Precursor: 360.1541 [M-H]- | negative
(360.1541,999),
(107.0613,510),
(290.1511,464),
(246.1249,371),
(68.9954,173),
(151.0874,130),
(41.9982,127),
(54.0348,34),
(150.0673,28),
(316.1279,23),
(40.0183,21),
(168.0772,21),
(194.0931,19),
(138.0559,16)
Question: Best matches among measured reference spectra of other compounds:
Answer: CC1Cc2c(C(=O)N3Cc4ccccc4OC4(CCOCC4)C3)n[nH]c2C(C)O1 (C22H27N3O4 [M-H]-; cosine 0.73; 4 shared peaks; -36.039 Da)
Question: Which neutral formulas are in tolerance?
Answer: C16H22F3N3O3 (+0.1 ppm), C11H28FN5O3S2 (-1.1 ppm), C11H26ClF2N7S (-3.7 ppm), C21H28ClNS (-4.8 ppm); 35 CHNOPSFCl formulas within 5 ppm
Question: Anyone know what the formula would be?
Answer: C16H22F3N3O3
Question: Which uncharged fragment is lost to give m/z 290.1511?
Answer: CHF3
Question: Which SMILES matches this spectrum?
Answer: CC1Cc2c(C(=O)NC3CCC(O)(C(F)(F)F)CC3)n[nH]c2C(C)O1
Question: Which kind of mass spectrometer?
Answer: Orbitrap ID-X
Question: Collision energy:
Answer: merged NCE 20/30/45/60
